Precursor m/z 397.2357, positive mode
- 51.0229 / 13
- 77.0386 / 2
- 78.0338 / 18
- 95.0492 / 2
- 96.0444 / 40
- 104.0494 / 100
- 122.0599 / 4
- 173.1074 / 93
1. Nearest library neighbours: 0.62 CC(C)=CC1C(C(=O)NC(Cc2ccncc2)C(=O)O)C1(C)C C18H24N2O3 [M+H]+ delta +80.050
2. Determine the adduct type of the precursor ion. [M+H]+
3. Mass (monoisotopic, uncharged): 396.2274
4. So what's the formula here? C21H28N6O2
5. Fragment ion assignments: 173.1074 C11H13N2+, 78.0338 C5H4N+, 51.0229 C4H3+
6. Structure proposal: CC(C)c1nc(CNC2CCN(c3cc(=O)n(C)c(=O)n3C)C2)c2ccccn12
7. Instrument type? Orbitrap ID-X, MSn scans merged into one pseudo-MS2
8. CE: merged NCE 15/20/40/60
